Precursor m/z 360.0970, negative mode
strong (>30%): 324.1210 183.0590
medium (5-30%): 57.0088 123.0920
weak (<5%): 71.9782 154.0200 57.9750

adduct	[M+Cl]-
formula	C15H23N3OS2
fragments	324.1210 C15H22N3OS2-; 57.0088 CHN2O-
smiles	CCc1c(C(=O)NNC(=S)NC2CCCCC2)csc1C
name	N-cyclohexyl-2-[(4-ethyl-5-methyl-3-thienyl)carbonyl]hydrazinecarbothioamide
instrument	Orbitrap ID-X
collision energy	merged NCE 15/20/60
